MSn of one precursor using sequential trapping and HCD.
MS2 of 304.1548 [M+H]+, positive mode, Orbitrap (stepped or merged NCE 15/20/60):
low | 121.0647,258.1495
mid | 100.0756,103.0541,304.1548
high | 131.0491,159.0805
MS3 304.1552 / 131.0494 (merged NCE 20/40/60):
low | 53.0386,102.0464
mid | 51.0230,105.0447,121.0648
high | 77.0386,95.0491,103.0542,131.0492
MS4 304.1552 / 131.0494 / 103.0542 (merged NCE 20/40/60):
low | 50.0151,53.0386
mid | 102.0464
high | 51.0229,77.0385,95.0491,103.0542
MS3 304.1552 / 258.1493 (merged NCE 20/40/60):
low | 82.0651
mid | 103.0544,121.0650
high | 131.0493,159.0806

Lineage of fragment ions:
C17H22NO4+, minus C8H15NO3 gives C9H7O+, minus CO gives C8H7+
C17H22NO4+, minus CH2O2 gives C16H20NO2+
Formula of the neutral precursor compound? C17H21NO4. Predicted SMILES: O=C(NC1(C(=O)O)CCOCC1)c1ccc(C2CCC2)cc1.
